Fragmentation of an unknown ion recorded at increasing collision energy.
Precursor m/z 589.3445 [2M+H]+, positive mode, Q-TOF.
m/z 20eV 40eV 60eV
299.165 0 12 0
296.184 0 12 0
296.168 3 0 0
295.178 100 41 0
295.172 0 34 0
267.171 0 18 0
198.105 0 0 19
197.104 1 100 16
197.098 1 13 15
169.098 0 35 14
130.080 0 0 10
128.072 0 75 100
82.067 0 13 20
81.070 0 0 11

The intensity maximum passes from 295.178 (C14H23N4O3+) at low energy to 128.072 (C6H10NO2+) at high energy.
FORMULA: C14H22N4O3
SMILES: C(=O)(O)C1CC(NC(=O)CCC(C)C)C(n2ccnn2)C1
